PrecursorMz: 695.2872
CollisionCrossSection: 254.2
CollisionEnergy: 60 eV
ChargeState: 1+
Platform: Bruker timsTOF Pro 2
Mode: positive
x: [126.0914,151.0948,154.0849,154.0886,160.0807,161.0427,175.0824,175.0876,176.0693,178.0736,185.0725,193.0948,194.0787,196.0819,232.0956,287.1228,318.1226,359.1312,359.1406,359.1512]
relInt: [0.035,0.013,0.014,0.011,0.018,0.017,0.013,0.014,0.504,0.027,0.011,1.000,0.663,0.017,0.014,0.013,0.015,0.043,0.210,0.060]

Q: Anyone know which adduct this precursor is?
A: [2M+Na]+
Q: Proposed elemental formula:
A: C17H21FN2O4
Q: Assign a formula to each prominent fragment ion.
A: 194.0787 C8H13NNaO3+; 193.0948 C8H14N2NaO2+; 126.0914 C7H12NO+
Q: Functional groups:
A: carboxylic acid, amide, lactam, benzene ring, aryl fluoride
Q: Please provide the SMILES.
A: CC(NC(=O)CN1CCCCCC1=O)(C(=O)O)c1ccc(F)cc1
Q: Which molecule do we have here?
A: 2-(4-fluorophenyl)-2-[2-(2-oxoazepan-1-yl)acetamido]propanoic acid
